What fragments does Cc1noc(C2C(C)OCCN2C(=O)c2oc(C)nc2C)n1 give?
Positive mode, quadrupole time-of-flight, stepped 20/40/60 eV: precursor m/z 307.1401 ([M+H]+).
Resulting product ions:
307.1404 619 C14H19N4O4+,
249.0874 23,
223.1078 646 C11H15N2O3+,
210.0870 35 C9H12N3O3+,
182.0934 48 C8H12N3O2+,
167.0817 22 C8H11N2O2+,
126.0555 65 C6H8NO2+,
124.0396 1000 C6H6NO2+,
100.0759 82 C5H10NO+,
98.0605 155 C5H8NO+,
96.0449 654 C5H6NO+,
84.0449 27 C4H6NO+,
83.0243 103 C3H3N2O+,
68.0501 147 C4H6N+
Collision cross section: 170.3
